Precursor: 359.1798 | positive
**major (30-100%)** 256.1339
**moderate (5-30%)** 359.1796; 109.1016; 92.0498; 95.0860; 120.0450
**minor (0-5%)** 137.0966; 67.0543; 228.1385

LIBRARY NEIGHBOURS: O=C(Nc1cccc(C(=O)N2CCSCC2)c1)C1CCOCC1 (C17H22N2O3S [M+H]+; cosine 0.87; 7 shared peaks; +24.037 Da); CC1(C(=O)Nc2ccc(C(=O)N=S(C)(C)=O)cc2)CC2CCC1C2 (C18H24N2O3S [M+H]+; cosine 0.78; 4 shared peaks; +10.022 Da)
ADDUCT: [M+H]+
FORMULA: C20H26N2O2S
PRECURSOR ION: C20H27N2O2S+
FRAGMENTS: 256.1339 C16H18NO2+; 137.0966 C9H13O+; 120.0450 C7H6NO+; 109.1016 C8H13+; 95.0860 C7H11+; 92.0498 C6H6N+; 67.0543 C5H7+
SMILES: O=C(CC1CC2CCC1C2)Nc1cccc(C(=O)N2CCSCC2)c1
INSTRUMENT: Bruker timsTOF Pro 2
COLLISION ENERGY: 20/40/60 eV combined
CCS: 196.6
